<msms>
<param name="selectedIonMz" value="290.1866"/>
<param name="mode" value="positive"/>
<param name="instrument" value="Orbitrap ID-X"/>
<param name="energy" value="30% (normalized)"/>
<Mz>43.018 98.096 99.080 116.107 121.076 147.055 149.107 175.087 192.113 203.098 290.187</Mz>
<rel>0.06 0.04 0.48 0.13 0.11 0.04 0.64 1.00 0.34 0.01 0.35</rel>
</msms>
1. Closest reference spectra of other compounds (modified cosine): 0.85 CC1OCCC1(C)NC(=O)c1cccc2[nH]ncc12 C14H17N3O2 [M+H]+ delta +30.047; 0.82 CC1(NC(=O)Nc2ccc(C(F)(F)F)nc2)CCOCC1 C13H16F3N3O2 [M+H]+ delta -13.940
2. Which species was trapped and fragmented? [M+H]+
3. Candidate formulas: C16H23N3O2 (+1.0 ppm), C9H23N9S (-1.3 ppm), C13H24FN3O3 (-2.9 ppm); 5 CHNOPSFCl formulas within 5 ppm
4. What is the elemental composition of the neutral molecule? C16H23N3O2
5. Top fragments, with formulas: 192.113 C10H14N3O+, 175.087 C10H11N2O+, 149.107 C9H13N2+, 147.055 C8H7N2O+, 121.076 C7H9N2+, 116.107 C6H14NO+, 99.080 C6H11O+, 43.018 C2H3O+
6. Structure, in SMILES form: C1CC(C)(NC(=O)Nc2ccc(C3CCC3)cn2)C(C)O1
